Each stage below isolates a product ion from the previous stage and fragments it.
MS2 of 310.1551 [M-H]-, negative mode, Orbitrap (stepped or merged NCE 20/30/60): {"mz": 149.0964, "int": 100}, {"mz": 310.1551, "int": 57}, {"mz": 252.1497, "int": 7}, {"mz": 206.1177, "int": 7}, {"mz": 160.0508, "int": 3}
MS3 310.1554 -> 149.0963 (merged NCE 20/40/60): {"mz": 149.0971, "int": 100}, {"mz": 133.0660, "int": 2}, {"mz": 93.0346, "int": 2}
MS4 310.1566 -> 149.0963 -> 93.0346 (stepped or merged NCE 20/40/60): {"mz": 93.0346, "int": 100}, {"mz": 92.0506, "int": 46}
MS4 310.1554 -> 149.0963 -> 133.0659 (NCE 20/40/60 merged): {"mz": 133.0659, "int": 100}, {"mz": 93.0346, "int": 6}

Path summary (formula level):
C18H20N3O2- -(C8H7N3O)-> C10H13O- -(C4H8)-> C6H5O-
C18H20N3O2- -(C8H7N3O)-> C10H13O- -(CH4)-> C9H9O-
Which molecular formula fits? C18H21N3O2. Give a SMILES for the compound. CC(C)(C)c1ccccc1OCC(=O)NN=Cc1ccncc1.
